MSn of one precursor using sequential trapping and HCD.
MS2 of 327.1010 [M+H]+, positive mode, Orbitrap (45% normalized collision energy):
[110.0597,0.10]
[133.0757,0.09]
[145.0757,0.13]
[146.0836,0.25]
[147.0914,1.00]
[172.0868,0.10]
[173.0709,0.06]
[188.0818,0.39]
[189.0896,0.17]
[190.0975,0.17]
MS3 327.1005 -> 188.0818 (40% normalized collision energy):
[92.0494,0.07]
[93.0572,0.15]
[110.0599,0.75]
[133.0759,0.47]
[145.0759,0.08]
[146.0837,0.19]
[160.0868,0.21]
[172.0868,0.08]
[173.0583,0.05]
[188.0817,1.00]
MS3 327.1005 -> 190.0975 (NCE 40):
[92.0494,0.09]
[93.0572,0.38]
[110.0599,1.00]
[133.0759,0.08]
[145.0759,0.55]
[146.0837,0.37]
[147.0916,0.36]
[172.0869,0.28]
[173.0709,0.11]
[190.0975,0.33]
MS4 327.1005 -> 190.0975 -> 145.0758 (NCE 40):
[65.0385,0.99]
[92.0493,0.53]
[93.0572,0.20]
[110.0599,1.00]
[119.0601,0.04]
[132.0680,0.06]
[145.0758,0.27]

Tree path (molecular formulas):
C17H16ClN4O+ -(C7H6ClN)-> C10H10N3O+
C17H16ClN4O+ -(C7H4ClN)-> C10H12N3O+ -(CH3NO)-> C9H9N2+
Q: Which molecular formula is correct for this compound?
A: C17H15ClN4O
Q: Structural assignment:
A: Cc1ccc2nc(C)c(C(=O)NN=Cc3cccc(Cl)c3)n2c1
